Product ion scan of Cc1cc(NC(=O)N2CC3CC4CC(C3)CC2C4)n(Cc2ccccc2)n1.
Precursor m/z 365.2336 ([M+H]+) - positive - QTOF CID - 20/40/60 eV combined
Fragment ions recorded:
79.055	2	C6H7+
91.055	51	C7H7+
93.070	4	C7H9+
107.086	3	C8H11+
135.117	11	C10H15+
150.129	4	C10H16N+
152.144	21	C10H18N+
178.123	6	C11H16NO+
214.098	38	C12H12N3O+
365.236	100	C22H29N4O+
